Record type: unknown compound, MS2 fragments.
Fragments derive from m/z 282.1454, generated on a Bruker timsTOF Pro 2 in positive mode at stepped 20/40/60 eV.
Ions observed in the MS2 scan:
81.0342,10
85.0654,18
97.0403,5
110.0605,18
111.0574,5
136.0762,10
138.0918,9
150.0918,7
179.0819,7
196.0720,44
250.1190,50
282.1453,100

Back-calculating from [M+H]+, 282.1454 - 1.0073 yields a neutral mass of 281.1381 Da.
We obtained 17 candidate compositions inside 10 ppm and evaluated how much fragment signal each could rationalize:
C13H19N3O4 +2.0 ppm, 97%
C11H21F2N3OS +2.8 ppm, 84%
C8H20ClN7O2 +5.1 ppm, 68%
The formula C13H19N3O4 best accounts for the observed fragments, at +2.0 ppm and RDBE 6.
Observed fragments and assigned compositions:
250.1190 C12H16N3O3+, loss of methanol (CH4O)
196.0720 C8H10N3O3+, loss of C5H10O
110.0605 C6H8NO+, loss of C7H12N2O3
85.0654 C5H9O+, loss of C8H11N3O3
81.0342 C5H5O+, loss of C8H15N3O3
Q: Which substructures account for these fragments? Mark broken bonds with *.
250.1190 *C(C(=O)N1CC(OCc2nnc(C)o2)C1)C1CC1
196.0720 *C(=O)N1CC(OCc2nnc(C)o2)C1
85.0654 *C(OC)C1CC1
81.0342 *C(=O)C(*)C1CC1
The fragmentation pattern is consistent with COC(C(=O)N1CC(OCc2nnc(C)o2)C1)C1CC1, formula C13H19N3O4.
